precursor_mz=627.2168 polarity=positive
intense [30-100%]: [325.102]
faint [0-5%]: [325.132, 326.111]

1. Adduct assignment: [2M+Na]+
2. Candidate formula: C13H22N2O2S2
3. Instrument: Bruker timsTOF Pro 2
4. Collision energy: 20/40/60 eV combined
